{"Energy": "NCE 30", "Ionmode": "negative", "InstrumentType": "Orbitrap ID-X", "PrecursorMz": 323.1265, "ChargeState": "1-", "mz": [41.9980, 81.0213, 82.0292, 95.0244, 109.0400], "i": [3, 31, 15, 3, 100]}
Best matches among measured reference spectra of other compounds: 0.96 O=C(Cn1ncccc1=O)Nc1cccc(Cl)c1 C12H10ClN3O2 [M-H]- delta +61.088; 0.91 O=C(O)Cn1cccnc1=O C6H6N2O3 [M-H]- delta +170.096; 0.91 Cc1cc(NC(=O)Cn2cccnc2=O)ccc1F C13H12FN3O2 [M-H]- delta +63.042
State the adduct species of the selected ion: [M-H]-
Calc. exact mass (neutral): 324.1335
Formula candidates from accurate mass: C16H16N6O2 (+0.9 ppm), C12H21FN2O7 (+1.5 ppm), C16H24N2OS2 (+2.4 ppm), C21H18F2O (+3.7 ppm); 27 CHNOPSFCl formulas within 5 ppm
Assigned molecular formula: C16H16N6O2
Notes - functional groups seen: amide, pyridine, pyrazole
Can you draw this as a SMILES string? Cn1nccc1-c1cncc(CNC(=O)Cn2ncccc2=O)c1
